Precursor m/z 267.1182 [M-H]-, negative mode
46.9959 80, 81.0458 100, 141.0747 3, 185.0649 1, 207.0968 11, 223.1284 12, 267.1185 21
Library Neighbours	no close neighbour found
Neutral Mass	268.1245
Candidate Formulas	C13H17F5 (+1.6 ppm), C11H14F2N6 (+2.5 ppm), C13H20N2O2S (+3.5 ppm); 11 CHNOPSFCl formulas within 5 ppm
Formula	C13H20N2O2S
Fragments	223.1284 C12H19N2S-; 81.0458 C4H5N2-; 46.9959 CH3S-
Neutral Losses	CO2 (carbon dioxide) to 223.1284
Rdbe	5
Smiles	CSCC1CCC(C(=O)O)(n2cc(C)cn2)CC1
Instrument	Orbitrap ID-X
Collision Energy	30% (normalized)
